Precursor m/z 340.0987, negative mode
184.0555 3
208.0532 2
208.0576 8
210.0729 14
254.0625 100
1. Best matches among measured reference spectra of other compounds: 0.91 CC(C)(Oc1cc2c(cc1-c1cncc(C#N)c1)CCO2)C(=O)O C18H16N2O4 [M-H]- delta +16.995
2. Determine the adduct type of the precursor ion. [M-H]-
3. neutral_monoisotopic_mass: 341.1063
4. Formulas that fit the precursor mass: C11H17F6NO4 (-0.6 ppm), C19H16FNO4 (-1.1 ppm), C14H26Cl2NO2P (-5.4 ppm), C9H19F4N3O4S (+8.0 ppm); 74 CHNOPSFCl formulas within 10 ppm
5. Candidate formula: C19H16FNO4
6. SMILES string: CC(C)(Oc1cc2c(cc1-c1cc(F)cc(C#N)c1)CCO2)C(=O)O
7. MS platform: Bruker timsTOF Pro 2
8. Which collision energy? 20/40/60 eV combined
9. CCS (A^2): 184.8
